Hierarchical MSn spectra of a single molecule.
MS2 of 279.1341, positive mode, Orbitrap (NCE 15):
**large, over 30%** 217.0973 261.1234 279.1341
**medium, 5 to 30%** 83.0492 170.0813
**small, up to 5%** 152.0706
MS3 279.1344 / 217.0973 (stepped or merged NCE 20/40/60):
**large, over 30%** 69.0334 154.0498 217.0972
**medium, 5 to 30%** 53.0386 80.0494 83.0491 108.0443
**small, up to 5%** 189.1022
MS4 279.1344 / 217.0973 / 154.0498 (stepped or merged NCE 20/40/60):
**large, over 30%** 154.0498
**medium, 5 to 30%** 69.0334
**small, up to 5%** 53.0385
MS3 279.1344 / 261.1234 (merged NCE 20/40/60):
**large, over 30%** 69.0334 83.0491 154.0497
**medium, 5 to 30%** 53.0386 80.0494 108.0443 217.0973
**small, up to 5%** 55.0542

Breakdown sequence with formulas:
C14H19N2O4+, minus C2H6O2 gives C12H13N2O2+
C14H19N2O4+, minus H2O gives C14H17N2O3+
ADDUCT: [M+H]+
FORMULA: C14H18N2O4
SMILES: O=C(O)CC1CCN(C(=O)c2cc(C3CC3)on2)CC1
